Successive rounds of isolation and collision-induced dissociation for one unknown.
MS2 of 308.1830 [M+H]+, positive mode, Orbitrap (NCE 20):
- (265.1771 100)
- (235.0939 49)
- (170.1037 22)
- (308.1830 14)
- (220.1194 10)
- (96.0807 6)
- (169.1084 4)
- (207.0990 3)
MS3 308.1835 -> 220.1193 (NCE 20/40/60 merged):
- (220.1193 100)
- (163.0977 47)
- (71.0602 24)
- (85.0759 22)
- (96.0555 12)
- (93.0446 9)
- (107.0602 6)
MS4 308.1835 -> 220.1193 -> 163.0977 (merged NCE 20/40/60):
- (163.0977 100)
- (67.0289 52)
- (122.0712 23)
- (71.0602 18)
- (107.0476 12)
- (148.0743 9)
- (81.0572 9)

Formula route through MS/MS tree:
C13H22N7O2+ -(C3H8N2O)-> C10H14N5O+ -(C2H3NO)-> C8H11N4+
FORMULA: C13H21N7O2
NAME: 2-{cyano[4-(dimethylamino)-6-methoxy-1,3,5-triazin-2-yl]amino}-N,N-diethylacetamide
SMILES: N(CC)(CC)C(=O)CN(C#N)c1nc(OC)nc(N(C)C)n1
